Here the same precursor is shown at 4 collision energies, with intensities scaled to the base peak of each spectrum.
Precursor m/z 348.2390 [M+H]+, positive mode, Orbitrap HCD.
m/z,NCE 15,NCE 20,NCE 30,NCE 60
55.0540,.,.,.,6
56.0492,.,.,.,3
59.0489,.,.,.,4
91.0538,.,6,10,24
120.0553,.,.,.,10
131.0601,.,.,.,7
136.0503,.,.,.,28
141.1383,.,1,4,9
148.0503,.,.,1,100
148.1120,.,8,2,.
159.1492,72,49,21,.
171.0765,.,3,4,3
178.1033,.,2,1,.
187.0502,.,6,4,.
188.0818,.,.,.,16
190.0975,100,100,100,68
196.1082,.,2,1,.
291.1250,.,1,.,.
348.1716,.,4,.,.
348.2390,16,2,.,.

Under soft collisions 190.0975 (C10H12N3O+) leads; under hard collisions 148.0503 (C7H6N3O+) leads.
Q: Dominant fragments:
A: 190.0975 C10H12N3O+, 188.0818 C10H10N3O+, 159.1492 C8H19N2O+, 148.0503 C7H6N3O+, 136.0503 C6H6N3O+, 120.0553 C6H6N3+
Q: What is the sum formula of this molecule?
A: C18H29N5O2
Q: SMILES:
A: CC(C)(O)CN1CCN(C(=O)Nc2cccnc2N2CCCC2)CC1
